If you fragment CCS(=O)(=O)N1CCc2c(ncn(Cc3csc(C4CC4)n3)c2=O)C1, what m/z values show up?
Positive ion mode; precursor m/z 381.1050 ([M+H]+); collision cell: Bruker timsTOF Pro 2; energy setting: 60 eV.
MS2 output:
<68.049, 15>
<70.995, 100>
<72.991, 5>
<105.057, 3>
<111.027, 3>
<123.014, 3> C6H5NS+
<137.029, 3>
<138.038, 84> C7H8NS+
<140.033, 4>
